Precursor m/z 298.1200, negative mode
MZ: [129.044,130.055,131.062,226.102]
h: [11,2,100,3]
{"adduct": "[M-H]-", "formula": "C16H17N3O3", "rdbe": "10", "name": "(1RS,1'RS&,2RS,2'RS&)-2'-{2-methylimidazo[1,2-a]pyridine-6-amido}-[1,1'-bi(cyclopropane)]-2-carboxylic acid", "smiles": "Cc1cn2cc(C(=O)NC3CC3C3CC3C(=O)O)ccc2n1", "instrument": "Bruker timsTOF Pro 2", "collision_energy": "40 eV", "ccs": "171.6"}
